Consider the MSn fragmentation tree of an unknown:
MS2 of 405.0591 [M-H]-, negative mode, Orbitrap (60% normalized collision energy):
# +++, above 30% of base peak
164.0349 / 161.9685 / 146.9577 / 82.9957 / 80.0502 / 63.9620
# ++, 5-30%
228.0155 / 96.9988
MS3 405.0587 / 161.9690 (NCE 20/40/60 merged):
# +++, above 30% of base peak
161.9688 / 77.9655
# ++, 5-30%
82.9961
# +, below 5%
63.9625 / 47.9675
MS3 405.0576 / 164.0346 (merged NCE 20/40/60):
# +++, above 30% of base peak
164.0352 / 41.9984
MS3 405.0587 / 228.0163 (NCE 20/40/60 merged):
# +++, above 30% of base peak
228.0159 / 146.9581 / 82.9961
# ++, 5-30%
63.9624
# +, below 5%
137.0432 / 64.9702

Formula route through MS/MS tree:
C18H17N2O5S2-, minus C14H13NO3 gives C4H4NO2S2-
C18H17N2O5S2-, minus C10H11NO2S2 gives C8H6NO3-
C18H17N2O5S2-, minus C9H7NO3 gives C9H10NO2S2-
formula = C18H18N2O5S2
smiles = O=C(c1ccc2c(c1)OCO2)N1CC2CC1CC2NS(=O)(=O)c1cccs1
